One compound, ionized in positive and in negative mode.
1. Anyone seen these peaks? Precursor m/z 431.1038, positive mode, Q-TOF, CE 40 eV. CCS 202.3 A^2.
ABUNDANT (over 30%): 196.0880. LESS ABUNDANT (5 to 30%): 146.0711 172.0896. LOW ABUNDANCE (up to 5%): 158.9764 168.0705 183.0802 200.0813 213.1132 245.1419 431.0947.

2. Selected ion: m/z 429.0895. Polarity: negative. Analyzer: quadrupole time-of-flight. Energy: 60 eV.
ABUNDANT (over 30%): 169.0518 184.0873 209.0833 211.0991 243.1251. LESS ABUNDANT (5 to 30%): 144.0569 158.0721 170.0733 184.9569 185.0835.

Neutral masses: 430.0965 from 431.1038 as [M+H]+; 430.0968 from 429.0895 as [M-H]-.
formula: C21H20Cl2N4O2
fragments: from the [M+H]+ precursor, 213.1132 C12H13N4+; 196.0880 C11H15ClN+; 158.9764 C7H5Cl2+; 146.0711 C8H8N3+
smiles: N1(C(=O)Cc2ccc(Cl)cc2Cl)CC(OC)CC1c1nc(-c2cccnc2)c[nH]1
name: 2-(2,4-dichlorophenyl)-1-{4-methoxy-2-[4-(pyridin-3-yl)-1H-imidazol-2-yl]pyrrolidin-1-yl}ethan-1-one
